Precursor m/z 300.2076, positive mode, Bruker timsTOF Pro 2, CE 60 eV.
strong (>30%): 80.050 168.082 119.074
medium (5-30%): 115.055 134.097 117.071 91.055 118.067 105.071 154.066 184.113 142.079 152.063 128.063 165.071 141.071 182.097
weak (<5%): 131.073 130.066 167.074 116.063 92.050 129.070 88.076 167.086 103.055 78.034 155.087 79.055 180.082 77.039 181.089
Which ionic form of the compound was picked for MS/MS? [M+H]+
Which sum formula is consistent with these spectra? C18H25N3O
Give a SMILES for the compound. Cc1ccc(C(CNCc2cc[nH]c2)N2CCOCC2)cc1
